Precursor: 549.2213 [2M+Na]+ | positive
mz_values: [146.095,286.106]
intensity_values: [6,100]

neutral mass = 263.1158
formula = C14H17NO4
smiles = O=C(O)C1CC2CCCCC2N1C(=O)c1ccco1
name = 1-(furan-2-carbonyl)-octahydro-1H-indole-2-carboxylic acid
instrument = Bruker timsTOF Pro 2
collision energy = 40 eV
ccs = 284.7
